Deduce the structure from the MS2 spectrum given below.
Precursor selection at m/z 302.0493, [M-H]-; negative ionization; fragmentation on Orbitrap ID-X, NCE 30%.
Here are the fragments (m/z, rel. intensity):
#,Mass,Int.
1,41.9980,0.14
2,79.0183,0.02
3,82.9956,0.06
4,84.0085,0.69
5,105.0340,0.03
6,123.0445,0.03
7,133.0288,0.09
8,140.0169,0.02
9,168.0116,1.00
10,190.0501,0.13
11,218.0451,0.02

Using [M-H]-, the arithmetic 302.0493 + 1.0073 gives 303.0566 Da for M.
Even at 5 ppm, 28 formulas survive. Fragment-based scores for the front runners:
C15H13NO4S +0.2 ppm, 100%
C10H14ClN5O2S +3.0 ppm, 99%
C9H14N5O3PS +3.6 ppm, 99%
C12H14FNO5S -3.6 ppm, 100%
C10H8F3N5O3 -4.4 ppm, 95%
Fragment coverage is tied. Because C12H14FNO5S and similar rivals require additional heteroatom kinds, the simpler C15H13NO4S is chosen (+0.2 ppm; RDBE 10).
Identify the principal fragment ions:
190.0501 C10H8NO3-, loss of C5H4OS
168.0116 C7H6NO2S-, loss of C8H6O2
133.0288 C8H5O2-, loss of C7H7NO2S
105.0340 C7H5O-, loss of C8H7NO3S
84.0085 C3H2NO2-, loss of C12H10O2S
82.9956 C4H3S-, loss of C11H9NO4
41.9980 CNO-, loss of C14H12O3S; cyanate
Substructure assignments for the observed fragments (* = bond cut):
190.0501 *NCC(O)c1ccc(-c2ccco2)o1
168.0116 *C(O)CNC(=O)c1cccs1
133.0288 *c1ccc(-c2ccco2)o1
84.0085 *C(=O)NCC(*)O
Taken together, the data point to O=C(NCC(O)c1ccc(-c2ccco2)o1)c1cccs1 (C15H13NO4S).
